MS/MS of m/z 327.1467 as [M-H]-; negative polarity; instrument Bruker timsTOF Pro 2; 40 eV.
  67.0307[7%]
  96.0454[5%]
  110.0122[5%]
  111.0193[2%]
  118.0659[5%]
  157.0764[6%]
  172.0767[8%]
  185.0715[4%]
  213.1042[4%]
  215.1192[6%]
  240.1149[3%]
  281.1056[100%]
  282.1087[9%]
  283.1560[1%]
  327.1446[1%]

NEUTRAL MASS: 328.1535
FORMULA: C17H20N4O3
RDBE: 10
GROUPS: carboxylic acid, amide, secondary amine, benzene ring, pyrrolidine, pyrazole
SMILES: O=C(O)C1CCC(C(=O)NCc2ccc(Cn3cccn3)cc2)N1
